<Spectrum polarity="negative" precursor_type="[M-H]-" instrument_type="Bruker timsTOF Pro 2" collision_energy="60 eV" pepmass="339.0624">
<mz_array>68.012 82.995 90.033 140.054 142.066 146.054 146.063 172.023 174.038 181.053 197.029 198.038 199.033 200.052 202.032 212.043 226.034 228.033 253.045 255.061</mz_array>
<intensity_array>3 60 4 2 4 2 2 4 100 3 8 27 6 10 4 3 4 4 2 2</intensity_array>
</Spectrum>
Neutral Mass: 340.0693
Precursor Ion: C15H13F2N2O3S-
Formula: C15H14F2N2O3S
Groups: carboxylic acid, amide, pyridine, thiophene
Name: 4,4-difluoro-2-{[2-methyl-6-(thiophen-2-yl)pyridin-3-yl]formamido}butanoic acid
Smiles: n1c(-c2cccs2)ccc(C(=O)NC(CC(F)F)C(=O)O)c1C
